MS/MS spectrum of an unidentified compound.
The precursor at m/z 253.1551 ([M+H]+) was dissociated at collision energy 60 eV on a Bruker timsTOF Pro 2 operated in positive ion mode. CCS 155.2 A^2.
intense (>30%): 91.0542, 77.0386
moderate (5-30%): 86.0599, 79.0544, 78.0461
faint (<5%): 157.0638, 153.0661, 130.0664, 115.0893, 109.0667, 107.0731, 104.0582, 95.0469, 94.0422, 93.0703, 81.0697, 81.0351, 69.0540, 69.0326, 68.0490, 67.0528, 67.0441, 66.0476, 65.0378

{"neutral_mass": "252.1474", "precursor_ion": "C13H21N2O3+", "fragments": "91.0542 C7H7+, 86.0599 C4H8NO+, 79.0544 C6H7+, 78.0461 C6H6+, 77.0386 C6H5+", "formula": "C13H20N2O3", "rdbe": "5", "groups": "amide", "smiles": "CNC(=O)C1CN(C(=O)C2CC23CCOCC3)C1"}
